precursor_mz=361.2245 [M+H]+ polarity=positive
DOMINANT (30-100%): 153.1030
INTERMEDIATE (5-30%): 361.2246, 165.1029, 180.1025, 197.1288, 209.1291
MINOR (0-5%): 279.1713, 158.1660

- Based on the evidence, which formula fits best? C19H28N4O3
- Major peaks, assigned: 180.1025 C10H14NO2+, 165.1029 C9H13N2O+, 153.1030 C8H13N2O+
- What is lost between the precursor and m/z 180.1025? C9H15N3O
- SMILES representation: COC1C2CC3CN(C(=O)NCC4CCOC4c4ccnn4C)C1C3C2
- Which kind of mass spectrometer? Bruker timsTOF Pro 2
- Collision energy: 20 eV
- Collision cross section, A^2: 188.0
